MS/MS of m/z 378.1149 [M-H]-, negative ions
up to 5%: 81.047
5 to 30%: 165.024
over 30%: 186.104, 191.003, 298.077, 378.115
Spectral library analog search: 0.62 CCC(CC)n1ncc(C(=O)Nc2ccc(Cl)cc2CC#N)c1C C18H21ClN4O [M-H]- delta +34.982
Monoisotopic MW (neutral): 379.1215
Formula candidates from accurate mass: C18H17N7OS (+1.7 ppm), C12H25ClF2N3O4P (-4.6 ppm), C12H17ClF3N9 (-6.8 ppm), C15H18ClF4N5 (+9.2 ppm); 119 CHNOPSFCl formulas within 10 ppm
Best-fit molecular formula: C18H17N7OS
Annotate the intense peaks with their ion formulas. 298.077 C14H12N5OS-, 191.003 C7H3N4OS-, 186.104 C11H12N3-, 165.024 C6H5N4S-
What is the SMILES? O=C(Nc1c[nH]nc1-c1nccs1)N(Cc1ccccc1)Cc1cc[nH]n1
Instrument: Bruker timsTOF Pro 2
Which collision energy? 20 eV
Collision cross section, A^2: 188.8
